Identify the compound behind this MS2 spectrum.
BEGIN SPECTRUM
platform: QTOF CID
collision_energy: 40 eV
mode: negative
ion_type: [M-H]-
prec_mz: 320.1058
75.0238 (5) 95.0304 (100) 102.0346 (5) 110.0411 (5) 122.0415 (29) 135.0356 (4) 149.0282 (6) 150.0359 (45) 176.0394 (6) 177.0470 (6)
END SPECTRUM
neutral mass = 321.1125
precursor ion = C15H15FN3O4-
fragments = 177.0470 C9H6FN2O-, 176.0394 C9H5FN2O-, 95.0304 C6H4F-, 75.0238 C6H3-
formula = C15H16FN3O4
rdbe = 9
smiles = Fc1cccc(-n2cc(O)c(C(=O)N3CC(O)CC3CO)n2)c1
